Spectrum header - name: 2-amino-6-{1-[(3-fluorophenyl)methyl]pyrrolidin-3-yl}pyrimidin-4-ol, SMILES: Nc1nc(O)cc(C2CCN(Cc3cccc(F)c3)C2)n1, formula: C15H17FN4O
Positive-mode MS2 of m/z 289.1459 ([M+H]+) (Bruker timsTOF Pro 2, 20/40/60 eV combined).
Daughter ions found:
over 30%: 109.0460,289.1458
5 to 30%: 138.0667,152.0811,165.0883,287.1291
up to 5%: 111.0628,120.0465,148.0503,260.1180
